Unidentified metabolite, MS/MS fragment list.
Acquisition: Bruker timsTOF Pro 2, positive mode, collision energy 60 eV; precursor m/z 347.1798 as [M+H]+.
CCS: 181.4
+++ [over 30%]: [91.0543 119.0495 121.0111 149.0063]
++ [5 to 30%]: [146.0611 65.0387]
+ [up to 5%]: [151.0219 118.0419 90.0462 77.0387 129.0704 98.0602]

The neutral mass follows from [M+H]+ as 347.1798 - 1.0073 = 346.1725 Da.
Of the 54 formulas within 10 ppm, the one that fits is C19H26N2O2S (+3.0 ppm, RDBE 8).
Observed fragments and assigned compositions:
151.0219 C8H7OS+, loss of C11H20N2O
149.0063 C8H5OS+, loss of C11H22N2O
146.0611 C9H8NO+, loss of C10H19NOS
121.0111 C7H5S+, loss of C12H22N2O2
119.0495 C8H7O+, loss of C11H20N2OS
91.0543 C7H7+, loss of C12H20N2O2S; benzyl/tropylium
65.0387 C5H5+, loss of C14H22N2O2S
Record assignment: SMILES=O=C1NCCCCC1SCc1cccc(C(=O)N2CCCCC2)c1; formula=C19H26N2O2S
